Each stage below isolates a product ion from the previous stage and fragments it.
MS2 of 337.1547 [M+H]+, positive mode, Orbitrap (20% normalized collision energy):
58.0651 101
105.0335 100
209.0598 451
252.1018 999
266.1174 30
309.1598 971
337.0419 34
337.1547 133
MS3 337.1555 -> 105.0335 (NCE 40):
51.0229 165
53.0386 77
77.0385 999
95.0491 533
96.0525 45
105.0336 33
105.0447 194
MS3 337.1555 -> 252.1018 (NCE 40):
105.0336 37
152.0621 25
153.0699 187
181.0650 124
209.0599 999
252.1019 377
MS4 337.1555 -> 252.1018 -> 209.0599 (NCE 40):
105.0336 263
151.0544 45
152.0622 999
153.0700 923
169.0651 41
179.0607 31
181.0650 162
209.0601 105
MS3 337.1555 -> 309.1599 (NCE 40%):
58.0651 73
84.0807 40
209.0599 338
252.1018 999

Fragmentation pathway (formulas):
C20H21N2O3+ -(C13H16N2O2)-> C7H5O+
C20H21N2O3+ -(C4H7NO)-> C16H14NO2+ -(C2H5N)-> C14H9O2+
C20H21N2O3+ -(CO)-> C19H21N2O2+
formula	C20H20N2O3
smiles	CC1(C)C(=O)NCCN1C(=O)c1ccc(C(=O)c2ccccc2)cc1
